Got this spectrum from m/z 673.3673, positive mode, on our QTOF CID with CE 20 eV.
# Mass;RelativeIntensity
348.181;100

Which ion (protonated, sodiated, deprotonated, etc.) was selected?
[2M+Na]+
What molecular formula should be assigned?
C18H23N5O
